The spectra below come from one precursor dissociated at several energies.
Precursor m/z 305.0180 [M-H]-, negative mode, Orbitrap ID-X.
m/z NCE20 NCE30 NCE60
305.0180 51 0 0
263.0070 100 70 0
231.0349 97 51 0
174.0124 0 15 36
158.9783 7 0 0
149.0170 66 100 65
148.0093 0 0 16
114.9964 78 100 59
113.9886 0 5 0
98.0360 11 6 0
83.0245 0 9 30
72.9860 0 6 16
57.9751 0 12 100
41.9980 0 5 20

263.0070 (C10H7N4OS2-) is most intense at low collision energy but is overtaken by 57.9751 (CNS-) at high collision energy.
Formula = C12H10N4O2S2
Smiles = Cc1nnc(SCC(=O)Nc2nc3ccccc3s2)o1
